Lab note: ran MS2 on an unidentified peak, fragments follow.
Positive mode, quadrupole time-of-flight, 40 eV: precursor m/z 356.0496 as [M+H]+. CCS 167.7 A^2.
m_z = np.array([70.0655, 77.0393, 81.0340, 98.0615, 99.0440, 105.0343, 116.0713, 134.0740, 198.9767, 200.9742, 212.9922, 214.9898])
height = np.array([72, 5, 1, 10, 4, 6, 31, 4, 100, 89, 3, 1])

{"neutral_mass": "355.0419", "precursor_ion": "C15H19BrNO4+", "fragments": "198.9767 C8H8BrO+; 116.0713 C5H10NO2+; 70.0655 C4H8N+", "diagnostic_ions": "77.0393 = phenyl", "formula": "C15H18BrNO4", "rdbe": "7", "groups": "carboxylic acid; amide; methoxy; benzene ring; aryl bromide", "name": "1-[3-(3-bromo-4-methoxyphenyl)propanamido]cyclobutane-1-carboxylic acid", "smiles": "COc1ccc(CCC(=O)NC2(C(=O)O)CCC2)cc1Br"}
